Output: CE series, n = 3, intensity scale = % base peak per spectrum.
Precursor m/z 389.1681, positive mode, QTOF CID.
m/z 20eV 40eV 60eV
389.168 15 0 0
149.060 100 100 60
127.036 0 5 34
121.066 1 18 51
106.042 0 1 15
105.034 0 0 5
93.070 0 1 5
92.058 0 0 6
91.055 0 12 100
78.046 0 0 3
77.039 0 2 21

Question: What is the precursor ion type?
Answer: [M+H]+
Question: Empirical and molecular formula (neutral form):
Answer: C21H22F2N2O3
Question: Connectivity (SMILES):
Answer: COc1cc(C(=O)N2CCN(C(=O)Cc3ccc(F)c(F)c3)CC2)ccc1C
